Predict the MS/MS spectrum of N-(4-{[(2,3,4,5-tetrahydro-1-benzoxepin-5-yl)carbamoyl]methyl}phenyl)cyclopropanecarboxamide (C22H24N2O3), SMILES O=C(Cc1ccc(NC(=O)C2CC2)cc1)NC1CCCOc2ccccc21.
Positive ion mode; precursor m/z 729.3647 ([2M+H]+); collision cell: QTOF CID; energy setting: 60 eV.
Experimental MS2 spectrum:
mass = [219.1136, 202.0849, 174.0921, 147.0812, 120.0874, 119.0833, 107.0496, 106.0648, 91.0543]
height = [24, 15, 44, 100, 3, 2, 3, 2, 8]
